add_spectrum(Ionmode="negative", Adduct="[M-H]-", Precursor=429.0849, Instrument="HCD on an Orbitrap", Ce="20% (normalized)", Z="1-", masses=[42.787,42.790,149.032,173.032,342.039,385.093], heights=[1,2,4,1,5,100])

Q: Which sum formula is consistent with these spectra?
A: C17H17F3N4O4S
Q: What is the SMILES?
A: Cc1[nH]nc(C(F)(F)F)c1Cc1sc2c(c1C(=O)O)c(=O)n(C)c(=O)n2C(C)C
